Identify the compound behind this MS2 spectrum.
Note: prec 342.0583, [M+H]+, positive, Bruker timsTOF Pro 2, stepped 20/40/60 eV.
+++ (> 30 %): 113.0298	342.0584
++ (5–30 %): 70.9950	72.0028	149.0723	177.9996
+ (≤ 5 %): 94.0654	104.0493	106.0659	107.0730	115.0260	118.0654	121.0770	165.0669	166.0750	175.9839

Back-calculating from [M+H]+, 342.0583 - 1.0073 yields a neutral mass of 341.0510 Da.
The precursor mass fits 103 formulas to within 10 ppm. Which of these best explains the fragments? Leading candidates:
C11H9F2N7O2S +1.1 ppm, 100%
C10H16FN3O5S2 -1.5 ppm, 100%
C13H15N3O4S2 +1.8 ppm, 100%
C8H10F3N7O3S -2.3 ppm, 100%
Equal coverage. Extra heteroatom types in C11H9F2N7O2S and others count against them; C13H15N3O4S2 stands (+1.8 ppm, RDBE 8).
Breaking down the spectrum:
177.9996 C5H8NO2S2+, loss of C8H8N2O2
175.9839 C5H6NO2S2+, loss of C8H10N2O2
149.0723 C8H9N2O+, loss of C5H7NO3S2
113.0298 C5H7NS+, loss of C8H9N2O4S
107.0730 C7H9N+, loss of C6H7N2O4S2
Which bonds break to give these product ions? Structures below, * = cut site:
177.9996 *S(=O)(=O)c1sc(C)nc1C
175.9839 *S(=O)(=O)c1sc(C)nc1C
149.0723 *Nc1c(C)ccc([N+](*)=O)c1C
113.0298 *c1sc(C)nc1C
Record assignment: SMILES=Cc1nc(C)c(S(=O)(=O)Nc2c(C)ccc([N+](=O)[O-])c2C)s1; formula=C13H15N3O4S2
